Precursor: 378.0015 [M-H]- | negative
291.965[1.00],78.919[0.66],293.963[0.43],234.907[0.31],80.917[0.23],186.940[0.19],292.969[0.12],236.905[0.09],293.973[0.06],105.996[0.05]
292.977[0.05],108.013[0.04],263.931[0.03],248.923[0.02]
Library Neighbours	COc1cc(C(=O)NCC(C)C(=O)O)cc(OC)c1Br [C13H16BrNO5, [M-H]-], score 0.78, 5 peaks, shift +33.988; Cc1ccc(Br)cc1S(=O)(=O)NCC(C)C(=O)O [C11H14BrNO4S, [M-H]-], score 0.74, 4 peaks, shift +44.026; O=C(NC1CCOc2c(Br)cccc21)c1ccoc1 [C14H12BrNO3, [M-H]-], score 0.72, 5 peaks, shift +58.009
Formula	C13H18BrNO5S
Smiles	CCN(CC(C)C(=O)O)S(=O)(=O)c1ccc(Br)c(OC)c1
Instrument	Bruker timsTOF Pro 2
Collision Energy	40 eV
Ccs	172.9
